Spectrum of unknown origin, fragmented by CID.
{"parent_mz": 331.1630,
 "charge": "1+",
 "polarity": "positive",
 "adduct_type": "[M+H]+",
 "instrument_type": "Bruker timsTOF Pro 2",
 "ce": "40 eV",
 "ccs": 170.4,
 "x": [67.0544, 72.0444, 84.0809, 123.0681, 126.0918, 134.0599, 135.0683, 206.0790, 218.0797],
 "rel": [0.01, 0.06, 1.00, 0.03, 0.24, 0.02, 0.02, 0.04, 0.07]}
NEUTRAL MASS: 330.1555
DIAGNOSTIC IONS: 84.0809 = tetrahydropyridinium (piperidine type)
FORMULA: C16H21F3N2O2
SMILES: CC(=O)N1CCC(Nc2ccc(C)cc2OCC(F)(F)F)CC1
